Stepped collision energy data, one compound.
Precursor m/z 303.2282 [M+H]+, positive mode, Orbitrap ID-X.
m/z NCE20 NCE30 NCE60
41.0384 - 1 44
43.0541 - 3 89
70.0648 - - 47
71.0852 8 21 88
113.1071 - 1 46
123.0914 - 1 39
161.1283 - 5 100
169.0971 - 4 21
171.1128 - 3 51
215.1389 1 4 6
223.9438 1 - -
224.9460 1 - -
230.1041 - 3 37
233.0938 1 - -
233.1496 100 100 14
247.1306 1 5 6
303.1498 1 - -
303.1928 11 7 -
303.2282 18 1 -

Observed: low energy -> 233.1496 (C10H21N2O4+) base peak; high energy -> 161.1283 (C7H17N2O2+) base peak.
{"fragments": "233.1496 C10H21N2O4+, 171.1128 C8H15N2O2+, 169.0971 C8H13N2O2+, 161.1283 C7H17N2O2+, 123.0914 C7H11N2+, 113.1071 C6H13N2+, 71.0852 C5H11+, 70.0648 C4H8N+", "formula": "C15H30N2O4", "smiles": "CCOC(=O)N1CCN(CC(O)COC(C)(C)CC)CC1"}
